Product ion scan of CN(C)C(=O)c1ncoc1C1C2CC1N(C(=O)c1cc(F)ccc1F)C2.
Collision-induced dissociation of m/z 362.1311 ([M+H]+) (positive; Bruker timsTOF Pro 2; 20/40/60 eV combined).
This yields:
abundant, > 30 %	141.0158 [C7H3F2O+] / 362.1320 [C18H18F2N3O3+]
less abundant, 5–30 %	113.0201 [C6H3F2+] / 134.0245 / 179.0824
low abundance, ≤ 5 %	106.0293 [C6H4NO+] / 160.0401 / 208.0577 [C11H8F2NO+] / 317.0753 [C16H11F2N2O3+]
